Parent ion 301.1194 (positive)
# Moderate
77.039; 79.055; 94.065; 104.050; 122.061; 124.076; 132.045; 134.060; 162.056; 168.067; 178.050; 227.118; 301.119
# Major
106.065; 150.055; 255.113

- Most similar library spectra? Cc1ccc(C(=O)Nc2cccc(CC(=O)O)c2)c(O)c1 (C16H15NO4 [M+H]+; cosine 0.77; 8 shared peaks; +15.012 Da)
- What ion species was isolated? [M+H]+
- What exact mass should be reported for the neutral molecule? 300.1110
- Which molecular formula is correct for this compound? C16H16N2O4
- In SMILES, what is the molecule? O=C(O)CN(C(=O)c1noc2c1CCCC2)c1ccccc1
- Instrument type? Bruker timsTOF Pro 2
- Which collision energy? 20/40/60 eV combined
- Collision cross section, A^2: 166.1
